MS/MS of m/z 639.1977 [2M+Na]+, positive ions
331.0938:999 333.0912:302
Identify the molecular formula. C14H17ClN4O2. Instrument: Bruker timsTOF Pro 2. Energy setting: 20 eV. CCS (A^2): 256.2.
